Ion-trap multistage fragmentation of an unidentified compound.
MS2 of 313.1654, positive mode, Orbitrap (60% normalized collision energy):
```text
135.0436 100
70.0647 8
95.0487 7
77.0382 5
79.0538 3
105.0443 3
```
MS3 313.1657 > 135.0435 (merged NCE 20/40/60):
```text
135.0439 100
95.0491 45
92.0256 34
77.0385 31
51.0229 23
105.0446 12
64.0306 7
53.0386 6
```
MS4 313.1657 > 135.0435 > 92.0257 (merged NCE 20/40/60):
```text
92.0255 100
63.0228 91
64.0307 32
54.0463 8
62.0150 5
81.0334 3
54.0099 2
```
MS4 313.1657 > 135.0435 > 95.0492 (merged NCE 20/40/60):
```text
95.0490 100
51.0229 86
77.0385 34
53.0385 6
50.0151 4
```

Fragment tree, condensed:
C17H21N4O2+ -(C9H14N4)-> C8H7O2+ -(C2H3O)-> C6H4O+
C17H21N4O2+ -(C9H14N4)-> C8H7O2+ -(C2O)-> C6H7O+
1. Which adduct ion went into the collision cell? [M+H]+
2. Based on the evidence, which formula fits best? C17H20N4O2
3. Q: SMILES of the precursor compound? COc1ccccc1C(=O)NCc1nccc(N2CCCC2)n1
